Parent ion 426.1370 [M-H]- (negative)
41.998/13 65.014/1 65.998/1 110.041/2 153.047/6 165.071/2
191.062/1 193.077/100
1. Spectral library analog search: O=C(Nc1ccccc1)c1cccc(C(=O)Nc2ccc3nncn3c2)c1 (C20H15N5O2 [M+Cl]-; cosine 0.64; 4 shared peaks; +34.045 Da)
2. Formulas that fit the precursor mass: C24H18FN5O2 (-0.4 ppm), C21H24F3NO3S (+3.2 ppm), C19H26F5NS2 (+3.7 ppm); 90 CHNOPSFCl formulas within 5 ppm
3. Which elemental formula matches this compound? C24H18FN5O2
4. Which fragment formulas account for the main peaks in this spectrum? 193.077 C13H9N2-, 153.047 C7H6FN2O-, 41.998 CNO-
5. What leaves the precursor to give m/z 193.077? C11H8FN3O2
6. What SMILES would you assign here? N#CCCn1cc(C(=O)Nc2ccc(F)c(C(N)=O)c2)c(-c2cccc3ccccc23)n1
7. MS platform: Orbitrap ID-X
8. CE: NCE 60
